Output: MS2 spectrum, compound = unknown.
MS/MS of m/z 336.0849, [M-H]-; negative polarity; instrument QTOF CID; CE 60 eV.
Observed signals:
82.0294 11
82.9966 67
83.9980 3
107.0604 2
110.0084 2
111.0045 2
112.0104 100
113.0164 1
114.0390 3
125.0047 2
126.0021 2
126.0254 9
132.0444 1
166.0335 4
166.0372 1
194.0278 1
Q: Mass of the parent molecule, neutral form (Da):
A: 337.0919
Q: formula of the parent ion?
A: C15H18N3O2S2-
Q: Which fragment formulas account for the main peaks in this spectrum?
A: 112.0104 C4H4N2S-, 82.9966 C4H3S-, 82.0294 C4H4NO-
Q: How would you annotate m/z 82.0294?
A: C4H4NO-
Q: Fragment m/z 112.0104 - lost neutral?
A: C11H14NO2S
Q: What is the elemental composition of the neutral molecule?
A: C15H19N3O2S2
Q: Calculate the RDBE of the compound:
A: 8
Q: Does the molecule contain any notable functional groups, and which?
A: amide, thiophene, thiazole
Q: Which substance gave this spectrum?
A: N-(4-ethyl-5-methyl-1,3-thiazol-2-yl)-4-[(thiophen-3-yl)formamido]butanamide
Q: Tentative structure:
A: CCc1nc(NC(=O)CCCNC(=O)c2ccsc2)sc1C
